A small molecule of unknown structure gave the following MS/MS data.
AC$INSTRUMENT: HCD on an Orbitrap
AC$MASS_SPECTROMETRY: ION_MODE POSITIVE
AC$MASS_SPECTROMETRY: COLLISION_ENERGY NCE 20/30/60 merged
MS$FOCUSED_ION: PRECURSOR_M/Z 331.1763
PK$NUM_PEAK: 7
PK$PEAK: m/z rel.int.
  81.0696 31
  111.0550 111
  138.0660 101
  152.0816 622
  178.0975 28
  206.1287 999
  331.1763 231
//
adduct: [M+H]+
formula: C17H22N4O3
smiles: COc1cc(N2CCCC(COc3cccc(OC)n3)C2)ncn1
